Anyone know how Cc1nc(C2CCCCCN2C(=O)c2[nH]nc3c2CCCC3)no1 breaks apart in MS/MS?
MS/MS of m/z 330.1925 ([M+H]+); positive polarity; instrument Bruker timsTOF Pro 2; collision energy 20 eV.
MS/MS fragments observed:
98.097 (0.08)
149.072 (0.26)
182.130 (0.07)
246.161 (1.00)
271.156 (0.05)
288.183 (0.02)
330.194 (0.36)
